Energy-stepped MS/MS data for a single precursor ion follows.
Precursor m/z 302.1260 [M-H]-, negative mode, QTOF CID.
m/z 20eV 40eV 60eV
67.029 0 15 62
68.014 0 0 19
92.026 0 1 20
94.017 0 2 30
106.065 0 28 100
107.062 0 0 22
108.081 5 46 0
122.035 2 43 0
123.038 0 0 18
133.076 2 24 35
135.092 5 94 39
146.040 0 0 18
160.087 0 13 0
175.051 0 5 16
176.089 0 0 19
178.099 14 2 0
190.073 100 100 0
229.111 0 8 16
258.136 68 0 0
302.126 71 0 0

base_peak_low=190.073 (C8H8N5O-); base_peak_high=106.065 (C7H8N-)
Q: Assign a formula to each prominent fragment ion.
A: 258.136 C13H16N5O-, 229.111 C12H13N4O-, 190.073 C8H8N5O-, 178.099 C9H12N3O-, 160.087 C9H10N3-, 135.092 C8H11N2-, 133.076 C8H9N2-, 122.035 C5H4N3O-
Q: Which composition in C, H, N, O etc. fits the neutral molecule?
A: C14H17N5O3
Q: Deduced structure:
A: O=C(O)Cn1cc(NC(=O)c2ccn(C3CCCC3)n2)cn1
Q: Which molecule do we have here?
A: 2-[4-(1-cyclopentyl-1H-pyrazole-3-amido)-1H-pyrazol-1-yl]acetic acid
